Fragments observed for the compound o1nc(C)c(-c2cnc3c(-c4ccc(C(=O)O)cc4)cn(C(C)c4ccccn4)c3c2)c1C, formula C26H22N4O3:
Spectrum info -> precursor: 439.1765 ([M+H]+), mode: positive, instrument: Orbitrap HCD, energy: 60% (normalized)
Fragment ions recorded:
|m/e|rel_int (%)|
|-----|-----|
|96.0445|9|
|106.0652|100|
|219.0923|9|
|221.1079|15|
|246.1031|11|
|248.1187|11|
|265.0978|8|
|288.1140|11|
|292.1089|14|
|293.0927|7|
|304.0723|15|
|334.1191|18|
